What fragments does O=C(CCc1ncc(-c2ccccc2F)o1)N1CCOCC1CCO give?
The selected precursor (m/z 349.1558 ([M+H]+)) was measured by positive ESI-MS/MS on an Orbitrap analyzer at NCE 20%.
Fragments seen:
86.0598 10
114.0911 57
132.1016 3
176.0506 2
218.0611 100
331.1448 85
349.1551 28
